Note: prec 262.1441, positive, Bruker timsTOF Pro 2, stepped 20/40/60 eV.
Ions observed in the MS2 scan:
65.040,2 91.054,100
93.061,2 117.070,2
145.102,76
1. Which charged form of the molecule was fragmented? [M+H]+
2. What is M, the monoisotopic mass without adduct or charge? 261.1365
3. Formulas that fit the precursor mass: C15H19NO3 (+1.3 ppm), C13H21F2NS (+2.1 ppm), C12H20FNO4 (-3.1 ppm), C9H20N5O2P (+5.2 ppm), C10H19F4NO2 (+6.2 ppm); 9 CHNOPSFCl formulas within 10 ppm
4. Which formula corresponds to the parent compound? C15H19NO3
5. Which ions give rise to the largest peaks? 145.102 C11H13+, 91.054 C7H7+
6. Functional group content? carboxylic acid; amide; benzene ring
7. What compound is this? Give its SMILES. CN(CC(=O)O)C(=O)C1(c2ccccc2)CCCC1
